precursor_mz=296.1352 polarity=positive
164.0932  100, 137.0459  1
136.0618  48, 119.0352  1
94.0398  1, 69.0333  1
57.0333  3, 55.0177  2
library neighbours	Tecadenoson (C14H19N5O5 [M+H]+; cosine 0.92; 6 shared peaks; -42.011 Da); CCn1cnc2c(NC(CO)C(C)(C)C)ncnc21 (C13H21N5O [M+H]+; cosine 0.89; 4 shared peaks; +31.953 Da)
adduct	[M+H]+
neutral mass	295.1281
formula	C12H17N5O4
precursor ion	C12H18N5O4+
fragments	164.0932 C7H10N5+; 136.0618 C5H6N5+
groups	alcohol; imidazole; pyrimidine
smiles	CCNc1ncnc2c1ncn2C1OC(CO)C(O)C1O
name	n6-ethyladenosine
instrument	Orbitrap ID-X
collision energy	NCE 60
